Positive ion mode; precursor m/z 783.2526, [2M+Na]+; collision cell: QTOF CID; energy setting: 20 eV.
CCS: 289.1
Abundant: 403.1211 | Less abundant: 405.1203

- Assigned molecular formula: C20H20N4O2S
